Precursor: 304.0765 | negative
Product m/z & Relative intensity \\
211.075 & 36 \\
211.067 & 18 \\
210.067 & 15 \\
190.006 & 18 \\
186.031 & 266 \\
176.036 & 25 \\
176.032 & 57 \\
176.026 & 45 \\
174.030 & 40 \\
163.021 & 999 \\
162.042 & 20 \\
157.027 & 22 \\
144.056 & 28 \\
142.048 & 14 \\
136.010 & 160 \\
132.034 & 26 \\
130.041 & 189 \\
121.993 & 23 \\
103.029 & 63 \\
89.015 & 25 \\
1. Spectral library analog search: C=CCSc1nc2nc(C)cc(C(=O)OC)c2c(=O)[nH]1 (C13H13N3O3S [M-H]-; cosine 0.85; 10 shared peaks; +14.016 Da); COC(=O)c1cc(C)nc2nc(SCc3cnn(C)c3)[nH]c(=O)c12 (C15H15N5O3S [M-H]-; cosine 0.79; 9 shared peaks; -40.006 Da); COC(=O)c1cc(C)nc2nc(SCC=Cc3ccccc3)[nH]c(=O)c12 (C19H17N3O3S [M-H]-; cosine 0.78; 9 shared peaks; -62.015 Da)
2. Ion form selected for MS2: [M-H]-
3. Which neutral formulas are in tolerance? C14H15N3O3S (+1.2 ppm), C7H21ClN5O2PS (-1.4 ppm), C9H15F4N3O2S (+5.5 ppm), C12H12FN7S (-6.9 ppm), C11H17Cl2N5O (+9.0 ppm); 54 CHNOPSFCl formulas within 10 ppm
4. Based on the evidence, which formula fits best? C14H15N3O3S
5. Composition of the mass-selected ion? C14H14N3O3S-
6. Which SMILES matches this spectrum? C(=C)(C)CSc1nc2nc(C)cc(C(=O)OC)c2c(=O)[nH]1
7. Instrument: Bruker timsTOF Pro 2
8. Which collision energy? 60 eV
9. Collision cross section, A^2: 173.0
